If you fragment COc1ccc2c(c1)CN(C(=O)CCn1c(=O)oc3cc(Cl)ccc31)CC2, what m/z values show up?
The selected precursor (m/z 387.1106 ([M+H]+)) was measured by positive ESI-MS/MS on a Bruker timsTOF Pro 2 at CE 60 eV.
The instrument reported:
INTENSE, 30-100%: [102.0346 [C7H4N+], 111.0005, 135.0817 [C9H11O+], 138.0116 [C7H5ClN+], 182.0017 [C8H5ClNO2+]]
MODERATE, 5-30%: [75.0235 [C6H3+], 91.0548 [C7H7+], 105.0707 [C8H9+], 147.0817 [C10H11O+], 162.0924 [C10H12NO+], 164.1085 [C10H14NO+], 170.0012 [C7H5ClNO2+]]
FAINT, 0-5%: [117.0585 [C8H7N+], 132.0816 [C9H10N+], 149.0849]
CCS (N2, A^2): 195.6
